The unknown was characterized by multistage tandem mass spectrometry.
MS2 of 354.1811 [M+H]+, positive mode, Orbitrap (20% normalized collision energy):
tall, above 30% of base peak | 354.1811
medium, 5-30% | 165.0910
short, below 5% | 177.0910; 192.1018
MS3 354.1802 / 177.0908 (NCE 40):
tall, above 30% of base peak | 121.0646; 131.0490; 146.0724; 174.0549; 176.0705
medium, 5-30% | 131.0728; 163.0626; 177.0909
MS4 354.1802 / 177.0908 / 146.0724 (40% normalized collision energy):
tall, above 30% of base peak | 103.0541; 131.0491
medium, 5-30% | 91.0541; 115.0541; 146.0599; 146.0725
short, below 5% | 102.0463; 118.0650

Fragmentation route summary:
C20H24N3O3+, minus C9H11N3O gives C11H13O2+, minus CH3O gives C10H10O+
Formula: C20H23N3O3
Smiles: COc1cc2c(cc1OC)CN(C(=O)c1cc3c(nn1)CCCC3)CC2
